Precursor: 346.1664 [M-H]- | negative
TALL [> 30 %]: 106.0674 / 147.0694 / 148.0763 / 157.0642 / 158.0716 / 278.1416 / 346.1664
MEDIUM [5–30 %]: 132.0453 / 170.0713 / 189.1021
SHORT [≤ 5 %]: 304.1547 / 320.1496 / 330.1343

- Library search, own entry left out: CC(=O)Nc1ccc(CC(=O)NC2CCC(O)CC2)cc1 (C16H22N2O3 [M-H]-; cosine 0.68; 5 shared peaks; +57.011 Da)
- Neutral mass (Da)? 347.1746
- Candidate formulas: C12H25N7O3S (-0.8 ppm), C20H21N5O (-2.7 ppm), C19H26ClN3O (-8.0 ppm), C14H23F2N5O3 (-9.3 ppm); 41 CHNOPSFCl formulas within 10 ppm
- What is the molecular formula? C20H21N5O
- Please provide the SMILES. CC(=O)Nc1cccc(CN2CCn3c(nnc3-c3ccccc3)C2)c1
- Instrument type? Bruker timsTOF Pro 2
- CE: 40 eV
- CCS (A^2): 183.5
